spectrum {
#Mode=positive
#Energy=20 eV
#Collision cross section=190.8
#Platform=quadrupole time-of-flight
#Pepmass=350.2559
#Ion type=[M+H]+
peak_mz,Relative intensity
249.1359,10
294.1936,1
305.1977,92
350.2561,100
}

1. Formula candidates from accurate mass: C18H31N5O2 (+2.4 ppm), C18H39NOS2 (+3.8 ppm), C15H35N5O2S (-7.2 ppm), C16H30F3N5 (+9.4 ppm); 11 CHNOPSFCl formulas within 10 ppm
2. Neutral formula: C18H31N5O2
3. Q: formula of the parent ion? C18H32N5O2+
4. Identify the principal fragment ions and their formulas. 305.1977 C16H25N4O2+, 249.1359 C12H17N4O2+
5. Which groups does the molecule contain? amide, tertiary amine, morpholine
6. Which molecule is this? {[9-(1-tert-butyl-1H-1,2,4-triazole-3-carbonyl)-6-oxa-9-azaspiro[4.5]decan-8-yl]methyl}dimethylamine
7. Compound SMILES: CN(C)CC1COC2(CCCC2)CN1C(=O)c1ncn(C(C)(C)C)n1
